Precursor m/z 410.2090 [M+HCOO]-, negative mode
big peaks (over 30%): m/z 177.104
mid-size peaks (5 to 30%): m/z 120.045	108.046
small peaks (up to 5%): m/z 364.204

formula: C22H27N3O2
fragments: 177.104 C10H13N2O-, 120.045 C7H6NO-, 108.046 C6H6NO-
smiles: O=C(NCC1CC(c2ccccc2)C1)N1CCN(c2cccc(O)c2)CC1
instrument: Bruker timsTOF Pro 2
collision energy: 40 eV
ccs: 198.3
